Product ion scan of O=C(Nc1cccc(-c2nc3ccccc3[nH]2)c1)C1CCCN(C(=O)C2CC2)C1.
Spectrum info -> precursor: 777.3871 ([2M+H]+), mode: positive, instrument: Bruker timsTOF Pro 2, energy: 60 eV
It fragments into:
112.077 2
152.108 6
180.102 7
210.104 17
303.160 2
321.173 29
389.198 100
CCS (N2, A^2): 267.8
